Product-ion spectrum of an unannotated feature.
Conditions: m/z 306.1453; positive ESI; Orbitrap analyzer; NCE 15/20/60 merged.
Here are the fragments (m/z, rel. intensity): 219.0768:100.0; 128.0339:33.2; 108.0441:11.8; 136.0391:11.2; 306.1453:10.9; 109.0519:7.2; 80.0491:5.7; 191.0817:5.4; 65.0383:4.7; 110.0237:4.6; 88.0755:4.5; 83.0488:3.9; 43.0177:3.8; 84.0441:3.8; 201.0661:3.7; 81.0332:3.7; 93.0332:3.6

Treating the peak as [M+H]+ leaves a neutral of 306.1453 - 1.0073 = 305.1380 Da.
Considering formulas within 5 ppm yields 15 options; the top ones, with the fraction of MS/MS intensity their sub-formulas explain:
C10H22F3N3O2S -1.5 ppm, 69%
C15H19N3O4 +1.5 ppm, 100%
C13H21F2N3OS +2.2 ppm, 88%
C10H20ClN7O2 +4.3 ppm, 92%
C9H20N7O3P +4.9 ppm, 100%
Rather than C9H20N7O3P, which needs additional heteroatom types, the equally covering C15H19N3O4 is selected (+1.5 ppm, RDBE 8).
What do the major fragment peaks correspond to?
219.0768 C11H11N2O3+, loss of morpholine (C4H9NO)
191.0817 C10H11N2O2+, loss of C5H9NO2
136.0391 C7H6NO2+, loss of C8H14N2O2
110.0237 C5H4NO2+, loss of C10H16N2O2
109.0519 C6H7NO+, loss of C9H13N2O3
108.0441 C6H6NO+, loss of C9H14N2O3
88.0755 C4H10NO+, loss of C11H10N2O3
80.0491 C5H6N+, loss of C10H14N2O4
65.0383 C5H5+, loss of C10H15N3O4
The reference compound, Cc1cc(C(=O)NCC(c2ccco2)N2CCOCC2)no1, has the formula C15H19N3O4.
